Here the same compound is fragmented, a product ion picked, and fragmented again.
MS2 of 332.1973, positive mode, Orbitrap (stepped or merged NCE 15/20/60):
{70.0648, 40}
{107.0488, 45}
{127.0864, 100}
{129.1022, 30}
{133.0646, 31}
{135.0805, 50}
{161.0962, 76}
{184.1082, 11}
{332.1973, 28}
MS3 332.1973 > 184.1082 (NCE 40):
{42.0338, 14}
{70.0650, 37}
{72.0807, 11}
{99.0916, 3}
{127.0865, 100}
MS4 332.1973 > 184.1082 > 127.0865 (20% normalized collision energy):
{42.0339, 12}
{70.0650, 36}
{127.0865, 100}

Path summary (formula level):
C18H26N3O3+ -(C10H12O)-> C8H14N3O2+ -(C2H3NO)-> C6H11N2O+
Adduct	[M+H]+
Formula	C18H25N3O3
Smiles	c1cc(C2CC2NC(=O)N2CC(=O)N(C)C(C)C2)ccc1OCC
